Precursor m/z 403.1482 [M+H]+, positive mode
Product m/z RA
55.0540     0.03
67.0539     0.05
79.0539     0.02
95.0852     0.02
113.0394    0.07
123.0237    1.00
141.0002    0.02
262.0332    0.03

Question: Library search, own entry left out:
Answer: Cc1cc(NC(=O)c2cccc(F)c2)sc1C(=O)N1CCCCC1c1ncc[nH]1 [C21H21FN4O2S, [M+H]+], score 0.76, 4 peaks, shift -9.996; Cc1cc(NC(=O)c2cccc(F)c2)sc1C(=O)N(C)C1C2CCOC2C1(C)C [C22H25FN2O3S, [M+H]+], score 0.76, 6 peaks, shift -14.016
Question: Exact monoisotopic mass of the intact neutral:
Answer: 402.1413
Question: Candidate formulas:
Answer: C9H23F5N8S2 (+0.5 ppm), C21H23FN2O3S (-1.0 ppm), C14H29ClFN4O2PS (-3.0 ppm), C21H26ClF3S (+3.3 ppm); 75 CHNOPSFCl formulas within 5 ppm
Question: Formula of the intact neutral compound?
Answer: C21H23FN2O3S
Question: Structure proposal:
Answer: Cc1cc(NC(=O)c2cccc(F)c2)sc1C(=O)N1CC(C2CCOCC2)C1
Question: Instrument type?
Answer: Orbitrap ID-X
Question: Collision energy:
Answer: NCE 60
